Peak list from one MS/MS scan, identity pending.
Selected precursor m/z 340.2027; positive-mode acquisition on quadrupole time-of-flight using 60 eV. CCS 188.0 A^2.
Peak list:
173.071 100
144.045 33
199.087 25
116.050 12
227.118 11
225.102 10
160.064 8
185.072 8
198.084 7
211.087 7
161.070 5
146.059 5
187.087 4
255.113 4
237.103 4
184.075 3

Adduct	[M+H]+
Formula	C20H25N3O2
Smiles	O=C(NCC1CCC1)C1CCN(c2ccc3cccc(O)c3n2)CC1
